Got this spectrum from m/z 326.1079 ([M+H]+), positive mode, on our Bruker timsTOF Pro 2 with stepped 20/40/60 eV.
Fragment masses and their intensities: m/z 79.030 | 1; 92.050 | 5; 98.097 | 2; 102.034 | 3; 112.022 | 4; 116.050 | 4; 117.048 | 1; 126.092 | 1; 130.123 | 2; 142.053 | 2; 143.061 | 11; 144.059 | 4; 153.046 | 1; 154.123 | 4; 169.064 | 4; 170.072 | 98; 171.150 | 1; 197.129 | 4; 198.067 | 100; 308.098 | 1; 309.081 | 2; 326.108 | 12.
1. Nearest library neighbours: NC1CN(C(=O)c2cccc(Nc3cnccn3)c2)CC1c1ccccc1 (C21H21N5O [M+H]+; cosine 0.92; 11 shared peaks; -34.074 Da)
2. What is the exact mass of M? 325.0997
3. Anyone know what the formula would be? C16H15N5OS
4. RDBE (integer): 12
5. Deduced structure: Cc1csc(CNC(=O)c2cccc(Nc3ncccn3)c2)n1
